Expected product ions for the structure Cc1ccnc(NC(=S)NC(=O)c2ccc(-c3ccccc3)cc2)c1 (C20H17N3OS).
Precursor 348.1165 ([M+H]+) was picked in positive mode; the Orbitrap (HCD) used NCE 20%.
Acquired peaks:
#mz|I|Ion
151.0322|100|C7H7N2S+
181.0648|18|C13H9O+
198.0914|7|C13H12NO+
348.1165|5|C20H18N3OS+
